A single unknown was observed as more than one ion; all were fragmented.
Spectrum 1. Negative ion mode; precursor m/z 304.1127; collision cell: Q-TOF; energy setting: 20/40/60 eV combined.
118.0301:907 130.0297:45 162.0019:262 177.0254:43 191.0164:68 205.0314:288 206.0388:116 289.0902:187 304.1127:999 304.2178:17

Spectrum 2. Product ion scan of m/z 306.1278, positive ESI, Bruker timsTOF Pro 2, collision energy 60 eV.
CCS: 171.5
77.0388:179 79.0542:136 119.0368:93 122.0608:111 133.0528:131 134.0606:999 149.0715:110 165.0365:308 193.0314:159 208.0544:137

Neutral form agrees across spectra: 305.1200 from 304.1127 as [M-H]-; 305.1205 from 306.1278 as [M+H]+.
{"formula": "C15H19N3O2S", "fragments": "from the [M+H]+ precursor, 208.0544 C9H10N3OS+; 79.0542 C6H7+; 77.0388 C6H5+", "smiles": "COc1ccc(-c2nc(SCC3CCCCO3)n[nH]2)cc1", "name": "5-(4-methoxyphenyl)-3-{[(oxan-2-yl)methyl]sulfanyl}-1H-1,2,4-triazole"}
